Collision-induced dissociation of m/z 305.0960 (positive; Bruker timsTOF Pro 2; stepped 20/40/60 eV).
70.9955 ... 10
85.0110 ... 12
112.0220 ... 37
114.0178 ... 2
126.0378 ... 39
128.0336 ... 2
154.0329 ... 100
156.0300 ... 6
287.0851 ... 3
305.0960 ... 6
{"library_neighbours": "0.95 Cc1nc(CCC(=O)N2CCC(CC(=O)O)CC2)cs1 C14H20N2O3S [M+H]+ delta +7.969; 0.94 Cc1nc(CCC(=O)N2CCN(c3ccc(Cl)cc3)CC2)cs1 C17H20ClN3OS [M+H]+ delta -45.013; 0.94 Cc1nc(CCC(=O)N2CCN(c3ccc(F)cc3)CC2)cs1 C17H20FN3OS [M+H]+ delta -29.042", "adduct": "[M+H]+", "candidate_formulas": "C10H19F2O6P (0.0 ppm), C7H18ClFN6O2S (+0.9 ppm), C15H16N2O3S (+1.8 ppm), C12H18Cl2N4O (+9.7 ppm); 59 CHNOPSFCl formulas within 10 ppm", "formula": "C15H16N2O3S", "precursor_ion": "C15H17N2O3S+", "smiles": "Cc1nc(CCC(=O)Nc2ccc(C(=O)OC)cc2)cs1"}
